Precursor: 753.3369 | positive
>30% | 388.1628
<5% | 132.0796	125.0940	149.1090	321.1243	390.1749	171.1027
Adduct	[2M+Na]+
Neutral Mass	365.1739
Formula	C21H23N3O3
Smiles	CCNC(=O)c1ccc(C)c(NC(=O)c2ccc3c(c2)CCN3C(C)=O)c1
Instrument	Bruker timsTOF Pro 2
Collision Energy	60 eV
Ccs	275.0
